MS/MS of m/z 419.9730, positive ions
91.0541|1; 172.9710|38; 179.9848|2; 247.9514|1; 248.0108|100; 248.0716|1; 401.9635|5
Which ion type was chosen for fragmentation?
[M+H]+
Which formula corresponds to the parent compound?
C17H11BrClN3O3
Top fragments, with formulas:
401.9635 C17H10BrClN3O2+, 248.0108 C12H7ClNO3+, 172.9710 C5H6BrN2+
Which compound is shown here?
N-(2-{[(5-bromo-2-pyridinyl)amino]carbonyl}-4-chlorophenyl)-2-furamide
Candidate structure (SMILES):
O=C(Nc1ccc(Cl)cc1C(=O)Nc1ccc(Br)cn1)c1ccco1
Instrument:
Orbitrap ID-X
Energy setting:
NCE 20
